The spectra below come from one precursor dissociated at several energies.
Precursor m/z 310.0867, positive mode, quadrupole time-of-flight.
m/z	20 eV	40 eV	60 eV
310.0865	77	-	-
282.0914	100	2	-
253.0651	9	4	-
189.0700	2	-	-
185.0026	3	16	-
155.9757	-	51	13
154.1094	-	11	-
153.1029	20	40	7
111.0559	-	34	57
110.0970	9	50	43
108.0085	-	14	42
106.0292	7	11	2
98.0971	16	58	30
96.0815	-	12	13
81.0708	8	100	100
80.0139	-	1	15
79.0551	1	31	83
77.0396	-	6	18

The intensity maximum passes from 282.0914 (C12H16N3O3S+) at low energy to 81.0708 (C6H9+) at high energy.
1. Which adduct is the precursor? [M+H]+
2. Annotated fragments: 282.0914 C12H16N3O3S+; 185.0026 C6H5N2O3S+; 155.9757 C5H2NO3S+; 153.1029 C8H13N2O+; 111.0559 C5H7N2O+; 110.0970 C7H12N+; 106.0292 C6H4NO+; 98.0971 C6H12N+
3. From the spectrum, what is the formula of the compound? C13H15N3O4S
4. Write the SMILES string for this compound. C1CCCC2NC(=O)CN(S(=O)(=O)c3ccc(C#N)o3)C12
